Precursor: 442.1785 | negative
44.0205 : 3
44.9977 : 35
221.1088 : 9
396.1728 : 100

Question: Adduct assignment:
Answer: [M+HCOO]-
Question: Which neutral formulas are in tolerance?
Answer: C22H24FN3O3 (+0.3 ppm), C15H32N3O5PS (+0.7 ppm), C17H24F5N3O2 (+3.6 ppm); 45 CHNOPSFCl formulas within 5 ppm
Question: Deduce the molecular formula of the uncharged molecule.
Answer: C22H24FN3O3
Question: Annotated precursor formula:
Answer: C23H25FN3O5-
Question: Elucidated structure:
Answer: O=C(NC1CCN(C(=O)C2NCCOc3ccccc32)CC1)c1ccc(F)cc1
Question: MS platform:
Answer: Orbitrap ID-X
Question: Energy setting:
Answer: 20% (normalized)
